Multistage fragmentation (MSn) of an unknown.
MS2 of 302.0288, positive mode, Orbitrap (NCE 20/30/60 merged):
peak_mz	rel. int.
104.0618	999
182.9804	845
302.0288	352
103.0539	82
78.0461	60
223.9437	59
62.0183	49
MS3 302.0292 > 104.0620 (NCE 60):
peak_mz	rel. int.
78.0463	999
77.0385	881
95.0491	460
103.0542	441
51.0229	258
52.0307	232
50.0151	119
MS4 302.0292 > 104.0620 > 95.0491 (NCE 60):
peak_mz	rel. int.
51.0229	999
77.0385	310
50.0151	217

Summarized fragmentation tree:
C14H13BrN3+ -(C6H5BrN3)-> C8H8+
Q: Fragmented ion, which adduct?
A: [M+H]+
Q: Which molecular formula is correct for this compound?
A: C14H12BrN3
Q: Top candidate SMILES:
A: N#Cc1cccnc1NCCc1ccc(Br)cc1
